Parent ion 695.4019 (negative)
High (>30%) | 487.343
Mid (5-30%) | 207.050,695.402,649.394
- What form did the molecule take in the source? [M+HCOO]-
- Neutral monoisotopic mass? 650.4030
- Molecular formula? C36H58O10
- Fragment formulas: 649.394 C36H57O10-, 487.343 C30H47O5-
- So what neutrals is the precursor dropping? CH2O2 (formic acid from the adduct) to 649.394
- What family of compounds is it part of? Lipids and lipid-like molecules > Prenol lipids > Terpene glycosides
- Predicted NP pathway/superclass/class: Terpenoids / Triterpenoids
- Functional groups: ester, alcohol, glycoside
- Compound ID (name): Pedunculoside
- Suggested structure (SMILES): CC1CCC2(C(=O)OC3OC(CO)C(O)C(O)C3O)CCC3(C)C(=CCC4C5(C)CCC(O)C(C)(CO)C5CCC43C)C2C1(C)O
- Instrument: Orbitrap ID-X
- CE: NCE 20%
